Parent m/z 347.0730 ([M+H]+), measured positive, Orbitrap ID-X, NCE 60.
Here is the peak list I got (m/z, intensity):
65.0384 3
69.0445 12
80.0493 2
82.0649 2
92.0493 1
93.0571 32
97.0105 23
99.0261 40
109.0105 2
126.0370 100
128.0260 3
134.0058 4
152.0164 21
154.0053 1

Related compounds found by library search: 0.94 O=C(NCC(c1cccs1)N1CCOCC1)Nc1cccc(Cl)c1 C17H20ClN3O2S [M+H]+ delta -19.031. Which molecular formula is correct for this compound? C16H15ClN4OS. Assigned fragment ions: 126.0370 C6H8NS+; 99.0261 C5H7S+; 93.0571 C6H7N+. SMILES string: O=C(NCC(c1ccsc1)n1cccn1)Nc1ccccc1Cl.
